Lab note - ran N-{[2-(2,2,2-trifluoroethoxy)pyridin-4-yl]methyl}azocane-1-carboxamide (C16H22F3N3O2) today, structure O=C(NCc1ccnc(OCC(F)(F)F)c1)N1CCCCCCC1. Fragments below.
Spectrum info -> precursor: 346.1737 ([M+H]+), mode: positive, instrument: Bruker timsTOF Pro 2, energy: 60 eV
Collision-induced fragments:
63.0232 9 C5H3+
78.0343 9 C5H4N+
80.0499 9 C5H6N+
90.0344 35 C6H4N+
94.0532 8
105.0455 31
133.0404 100
150.0433 24 C7H6N2O2+
171.0499 35
185.0531 9
213.0475 39 C9H7F2N2O2+
233.0535 45 C9H8F3N2O2+
